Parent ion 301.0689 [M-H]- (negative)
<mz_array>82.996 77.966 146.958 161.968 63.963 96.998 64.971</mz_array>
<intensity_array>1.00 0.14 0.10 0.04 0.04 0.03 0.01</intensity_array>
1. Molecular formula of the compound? C12H18N2O3S2
2. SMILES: C(C)(=O)N1CCC(CNS(=O)(=O)c2cccs2)CC1
3. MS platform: Bruker timsTOF Pro 2
4. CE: 60 eV
5. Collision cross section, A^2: 171.2
